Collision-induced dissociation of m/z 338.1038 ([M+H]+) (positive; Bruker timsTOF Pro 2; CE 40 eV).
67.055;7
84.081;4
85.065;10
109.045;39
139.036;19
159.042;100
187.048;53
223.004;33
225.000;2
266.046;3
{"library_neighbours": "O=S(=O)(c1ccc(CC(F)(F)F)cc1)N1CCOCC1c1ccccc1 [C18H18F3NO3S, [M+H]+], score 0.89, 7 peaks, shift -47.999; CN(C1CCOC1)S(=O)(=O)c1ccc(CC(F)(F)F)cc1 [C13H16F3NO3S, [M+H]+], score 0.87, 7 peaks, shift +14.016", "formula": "C14H18F3NO3S", "groups": "sulfonamide, benzene ring, trifluoromethyl", "smiles": "c1cc(CC(F)(F)F)ccc1S(=O)(=O)N(C)CC1CCOC1"}
